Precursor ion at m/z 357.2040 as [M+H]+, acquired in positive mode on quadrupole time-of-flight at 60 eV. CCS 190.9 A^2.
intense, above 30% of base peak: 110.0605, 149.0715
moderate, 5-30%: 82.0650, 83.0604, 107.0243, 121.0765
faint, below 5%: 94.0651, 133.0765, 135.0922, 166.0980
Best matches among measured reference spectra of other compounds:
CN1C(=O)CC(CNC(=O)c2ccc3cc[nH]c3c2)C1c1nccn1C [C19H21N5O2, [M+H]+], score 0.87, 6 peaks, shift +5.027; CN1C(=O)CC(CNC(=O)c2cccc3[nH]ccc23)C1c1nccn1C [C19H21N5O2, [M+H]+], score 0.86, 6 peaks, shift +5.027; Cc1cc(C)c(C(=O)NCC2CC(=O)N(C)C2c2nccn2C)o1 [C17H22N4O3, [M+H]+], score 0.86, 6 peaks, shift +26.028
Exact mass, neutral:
356.1961
Formulas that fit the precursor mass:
C15H25FN6O3 (-1.4 ppm), C18H24N6O2 (+1.8 ppm), C16H34FO3PS (+4.8 ppm), C11H29FN8S2 (+7.5 ppm), C19H33O2PS (+8.0 ppm); 49 CHNOPSFCl formulas within 10 ppm
Molecular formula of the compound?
C18H24N6O2
Identify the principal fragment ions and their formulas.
149.0715 C8H9N2O+, 133.0765 C8H9N2+, 121.0765 C7H9N2+, 110.0605 C6H8NO+, 107.0243 C5H3N2O+, 83.0604 C4H7N2+, 82.0650 C5H8N+
Functional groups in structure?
amide, lactam, imidazole
Annotated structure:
C1(=O)CC(CNC(=O)c2cn3c(n2)CCCC3)C(c2nccn2C)N1C
